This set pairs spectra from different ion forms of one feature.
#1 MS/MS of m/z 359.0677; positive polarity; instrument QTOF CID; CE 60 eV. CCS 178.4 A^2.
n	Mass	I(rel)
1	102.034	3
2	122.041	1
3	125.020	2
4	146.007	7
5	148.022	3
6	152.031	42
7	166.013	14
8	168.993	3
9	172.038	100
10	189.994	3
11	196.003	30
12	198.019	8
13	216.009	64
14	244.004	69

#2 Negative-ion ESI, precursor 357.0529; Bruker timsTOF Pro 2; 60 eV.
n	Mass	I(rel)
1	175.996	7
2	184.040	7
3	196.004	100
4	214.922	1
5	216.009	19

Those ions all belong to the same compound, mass 358.0604 from 359.0677 as [M+H]+; 358.0602 from 357.0529 as [M-H]-.
FORMULA	C15H13F3N2O3S
FRAGMENTS	from the [M-H]- precursor, 196.004 C9H4F2NS-
SMILES	Cc1c(C(=O)N2CCC(C(=O)O)C2)sc2nc(C(F)(F)F)ccc12
